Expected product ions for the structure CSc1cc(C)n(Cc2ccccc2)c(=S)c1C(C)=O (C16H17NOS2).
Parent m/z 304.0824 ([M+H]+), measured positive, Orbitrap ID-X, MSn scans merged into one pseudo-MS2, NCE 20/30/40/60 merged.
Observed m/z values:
```text
41.039, 2
51.023, 5
63.023, 5
65.038, 42
91.054, 100
150.037, 2
184.025, 20
262.072, 24
304.083, 25
```
